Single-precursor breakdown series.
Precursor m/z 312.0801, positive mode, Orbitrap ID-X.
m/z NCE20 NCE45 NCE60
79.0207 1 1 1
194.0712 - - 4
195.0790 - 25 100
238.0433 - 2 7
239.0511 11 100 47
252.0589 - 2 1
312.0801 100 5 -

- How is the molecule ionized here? [M+H]+
- Which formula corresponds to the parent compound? C16H13N3O2S
- Propose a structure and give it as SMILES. COC(=O)CSc1cc(C)c(C#N)c2nc3ccccc3n12
